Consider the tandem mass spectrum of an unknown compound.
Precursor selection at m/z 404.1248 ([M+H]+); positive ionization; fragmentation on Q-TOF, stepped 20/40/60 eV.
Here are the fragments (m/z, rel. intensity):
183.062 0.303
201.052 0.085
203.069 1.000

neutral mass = 403.1166
precursor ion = C20H20F2N3O2S+
fragments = 201.052 C13H7F2+
formula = C20H19F2N3O2S
rdbe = 12
smiles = c1cc(C(Sc2n[nH]c(=O)n2CC2CCCO2)c2ccc(F)cc2)ccc1F
